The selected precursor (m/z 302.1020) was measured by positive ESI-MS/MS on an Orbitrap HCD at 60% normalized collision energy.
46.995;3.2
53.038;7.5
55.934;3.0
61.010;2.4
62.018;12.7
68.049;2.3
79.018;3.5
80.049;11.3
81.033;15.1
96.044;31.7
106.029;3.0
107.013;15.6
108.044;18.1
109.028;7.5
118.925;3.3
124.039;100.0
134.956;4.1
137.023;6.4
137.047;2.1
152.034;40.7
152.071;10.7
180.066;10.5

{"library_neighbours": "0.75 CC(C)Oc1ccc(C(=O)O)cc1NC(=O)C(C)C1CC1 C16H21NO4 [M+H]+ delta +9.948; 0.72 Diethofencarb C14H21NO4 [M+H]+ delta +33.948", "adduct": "[M+H]+", "formula": "C16H15NO5", "fragments": "180.066 C9H10NO3+, 152.071 C8H10NO2+, 152.034 C7H6NO3+, 124.039 C6H6NO2+, 108.044 C6H6NO+, 107.013 C6H3O2+, 81.033 C5H5O+, 80.049 C5H6N+", "rdbe": "10", "smiles": "CCOC(=O)c1ccc(Oc2ccc3c(c2)OCO3)c(N)c1"}
